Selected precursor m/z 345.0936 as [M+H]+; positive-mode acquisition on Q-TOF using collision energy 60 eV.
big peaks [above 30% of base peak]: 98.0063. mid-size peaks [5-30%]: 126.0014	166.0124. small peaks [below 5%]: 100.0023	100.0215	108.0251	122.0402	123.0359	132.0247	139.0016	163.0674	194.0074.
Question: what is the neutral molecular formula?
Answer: C15H13FN6OS
Question: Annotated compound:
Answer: N-[5-(5-cyclopropyl-1H-1,2,3,4-tetrazol-1-yl)-2-fluorophenyl]-2-methyl-1,3-thiazole-5-carboxamide
Question: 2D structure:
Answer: Cc1ncc(C(=O)Nc2cc(-n3nnnc3C3CC3)ccc2F)s1
